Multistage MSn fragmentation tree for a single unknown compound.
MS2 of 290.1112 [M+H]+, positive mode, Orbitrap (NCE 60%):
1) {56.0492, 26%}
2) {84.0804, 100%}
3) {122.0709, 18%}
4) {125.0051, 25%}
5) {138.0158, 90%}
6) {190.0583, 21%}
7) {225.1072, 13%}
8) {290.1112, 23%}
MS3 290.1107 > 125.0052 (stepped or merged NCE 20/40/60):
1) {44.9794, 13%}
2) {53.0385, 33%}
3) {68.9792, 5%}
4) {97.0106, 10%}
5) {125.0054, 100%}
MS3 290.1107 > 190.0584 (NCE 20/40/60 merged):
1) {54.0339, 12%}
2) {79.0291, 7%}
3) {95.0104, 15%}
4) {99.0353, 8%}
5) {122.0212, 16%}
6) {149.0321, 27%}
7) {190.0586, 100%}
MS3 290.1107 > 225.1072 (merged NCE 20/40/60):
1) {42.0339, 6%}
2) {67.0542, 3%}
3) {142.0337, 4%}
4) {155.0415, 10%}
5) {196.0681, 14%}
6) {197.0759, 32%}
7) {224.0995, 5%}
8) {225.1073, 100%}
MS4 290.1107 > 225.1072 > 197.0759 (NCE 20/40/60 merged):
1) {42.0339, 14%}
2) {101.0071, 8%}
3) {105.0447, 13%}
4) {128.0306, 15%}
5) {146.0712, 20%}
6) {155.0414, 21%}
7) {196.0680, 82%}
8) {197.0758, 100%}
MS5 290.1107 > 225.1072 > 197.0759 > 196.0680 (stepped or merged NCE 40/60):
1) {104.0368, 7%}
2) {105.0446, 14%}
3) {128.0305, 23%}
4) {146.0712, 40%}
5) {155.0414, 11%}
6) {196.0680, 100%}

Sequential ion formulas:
C12H15F3N3O2+ -(C5H8O2)-> C7H7F3N3+
C12H15F3N3O2+ -(CH2FO2)-> C11H13F2N3+ -(C2H4)-> C9H9F2N3+ -(H)-> C9H8F2N3+
Which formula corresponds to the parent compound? C12H14F3N3O2. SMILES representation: Cc1nc(N2CCCC(C(=O)O)C2)cc(C(F)(F)F)n1. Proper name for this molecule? (3R)-1-[2-methyl-6-(trifluoromethyl)pyrimidin-4-yl]piperidine-3-carboxylic acid.
